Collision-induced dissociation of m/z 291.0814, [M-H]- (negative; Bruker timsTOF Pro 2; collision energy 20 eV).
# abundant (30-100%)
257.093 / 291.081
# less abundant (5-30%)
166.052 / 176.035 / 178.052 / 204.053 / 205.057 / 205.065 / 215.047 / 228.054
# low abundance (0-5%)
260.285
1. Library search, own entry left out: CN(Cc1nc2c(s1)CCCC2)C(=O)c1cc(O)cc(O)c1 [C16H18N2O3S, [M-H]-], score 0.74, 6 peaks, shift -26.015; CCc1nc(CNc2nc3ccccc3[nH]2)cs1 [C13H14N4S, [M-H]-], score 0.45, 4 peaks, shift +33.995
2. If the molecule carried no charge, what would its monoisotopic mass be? 292.0882
3. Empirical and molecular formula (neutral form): C14H16N2O3S
4. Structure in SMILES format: CCc1cnc(CN(C)C(=O)c2cc(O)cc(O)c2)s1
